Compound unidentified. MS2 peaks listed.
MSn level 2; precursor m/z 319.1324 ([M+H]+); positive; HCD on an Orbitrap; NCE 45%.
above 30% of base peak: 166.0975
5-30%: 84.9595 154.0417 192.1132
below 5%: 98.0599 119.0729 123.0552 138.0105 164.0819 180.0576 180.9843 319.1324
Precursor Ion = C16H20ClN4O+
Formula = C16H19ClN4O
Smiles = Cc1[nH]c(N2CCN(c3cccc(Cl)c3)CC2)nc(=O)c1C
